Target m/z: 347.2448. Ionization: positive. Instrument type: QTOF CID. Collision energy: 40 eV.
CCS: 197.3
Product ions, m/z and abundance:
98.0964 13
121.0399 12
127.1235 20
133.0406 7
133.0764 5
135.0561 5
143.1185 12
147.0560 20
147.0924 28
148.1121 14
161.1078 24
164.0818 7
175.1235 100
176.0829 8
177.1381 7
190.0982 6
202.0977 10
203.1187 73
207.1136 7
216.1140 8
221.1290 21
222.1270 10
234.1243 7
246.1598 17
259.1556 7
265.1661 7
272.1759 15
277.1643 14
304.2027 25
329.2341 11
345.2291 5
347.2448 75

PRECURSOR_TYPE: [M+H]+. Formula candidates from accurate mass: C12H30N10S (-0.1 ppm), C19H30N4O2 (+1.9 ppm), C18H34O6 (+5.7 ppm), C14H28F2N8 (-8.6 ppm); 18 CHNOPSFCl formulas within 10 ppm. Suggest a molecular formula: C19H30N4O2. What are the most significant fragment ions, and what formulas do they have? 304.2027 C17H26N3O2+, 246.1598 C14H20N3O+, 203.1187 C12H15N2O+, 175.1235 C11H15N2+, 161.1078 C10H13N2+, 147.0924 C9H11N2+, 147.0560 C8H7N2O+, 127.1235 C7H15N2+. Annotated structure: CC(O)CN1CCN(C(=O)c2ccnc(N3CCCCC3C)c2)CC1. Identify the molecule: 1-{4-[2-(2-methylpiperidin-1-yl)pyridine-4-carbonyl]piperazin-1-yl}propan-2-ol.
